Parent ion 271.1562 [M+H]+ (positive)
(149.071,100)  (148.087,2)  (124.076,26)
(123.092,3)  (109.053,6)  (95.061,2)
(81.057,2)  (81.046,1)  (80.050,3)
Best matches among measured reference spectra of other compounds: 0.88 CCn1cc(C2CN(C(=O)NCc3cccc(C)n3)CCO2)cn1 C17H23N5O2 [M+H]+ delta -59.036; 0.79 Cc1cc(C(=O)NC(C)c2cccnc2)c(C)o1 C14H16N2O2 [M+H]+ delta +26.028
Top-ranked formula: C15H18N4O
Can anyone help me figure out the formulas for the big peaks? 149.071 C8H9N2O+, 80.050 C5H6N+
Annotation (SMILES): CCc1cnccc1NC(=O)c1cc(C2CC2)n(C)n1
MS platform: Bruker timsTOF Pro 2
Energy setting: 40 eV
Collision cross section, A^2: 168.3
